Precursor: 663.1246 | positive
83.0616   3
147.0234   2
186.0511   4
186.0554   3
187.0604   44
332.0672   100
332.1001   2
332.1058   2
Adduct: [2M+H]+
Formula: C13H12F3N3O2S
Fragments: 332.0672 C13H13F3N3O2S+
Smiles: Cn1cnc(S(=O)(=O)N2CCc3c2cccc3C(F)(F)F)c1
Instrument: Bruker timsTOF Pro 2
Collision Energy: 40 eV
Ccs: 233.0
